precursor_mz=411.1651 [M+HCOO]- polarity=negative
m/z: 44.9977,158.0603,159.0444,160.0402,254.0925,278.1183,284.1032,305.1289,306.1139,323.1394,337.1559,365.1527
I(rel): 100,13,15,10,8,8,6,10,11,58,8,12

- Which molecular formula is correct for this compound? C18H21F3N4O
- Output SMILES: O=C(NCc1ccccc1-n1cccn1)C1CCCN(CC(F)(F)F)C1
- Instrument: Orbitrap ID-X
- CE: 20% (normalized)
